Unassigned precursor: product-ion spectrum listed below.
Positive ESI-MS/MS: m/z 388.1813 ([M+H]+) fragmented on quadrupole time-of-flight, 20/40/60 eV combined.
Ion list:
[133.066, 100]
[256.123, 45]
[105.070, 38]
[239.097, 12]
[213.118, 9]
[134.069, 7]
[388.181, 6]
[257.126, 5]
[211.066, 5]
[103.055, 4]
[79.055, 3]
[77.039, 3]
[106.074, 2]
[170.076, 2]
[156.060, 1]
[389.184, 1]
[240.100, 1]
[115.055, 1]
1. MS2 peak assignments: 256.123 C10H18N5OS+, 133.066 C9H9O+, 105.070 C8H9+
2. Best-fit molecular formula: C19H25N5O2S
3. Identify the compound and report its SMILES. CCc1nsc(N2CCCN(C(=O)NC3CCOc4ccccc43)CC2)n1
